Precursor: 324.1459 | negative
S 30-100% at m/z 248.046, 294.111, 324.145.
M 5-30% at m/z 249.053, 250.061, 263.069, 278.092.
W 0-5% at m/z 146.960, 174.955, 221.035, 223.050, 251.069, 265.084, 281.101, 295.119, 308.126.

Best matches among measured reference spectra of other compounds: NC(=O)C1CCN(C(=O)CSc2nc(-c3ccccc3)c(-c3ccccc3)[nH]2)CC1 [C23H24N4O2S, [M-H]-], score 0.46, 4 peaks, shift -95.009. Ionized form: [M-H]-. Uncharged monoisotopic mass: 325.1539. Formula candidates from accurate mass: C12H19F4N5O (+1.9 ppm), C17H19N5O2 (-2.1 ppm), C14H25F2NO3S (+2.6 ppm), C12H22F3N5S (-5.0 ppm); 15 CHNOPSFCl formulas within 5 ppm. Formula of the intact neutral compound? C17H19N5O2. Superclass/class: Isoquinoline quinones. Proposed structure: NCCNc1ccc(NCCN)c2c1C(=O)c1ccncc1C2=O. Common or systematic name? Pixantrone. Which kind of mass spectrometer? Orbitrap ID-X, MSn scans merged into one pseudo-MS2. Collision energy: merged NCE 20/30/40/60.
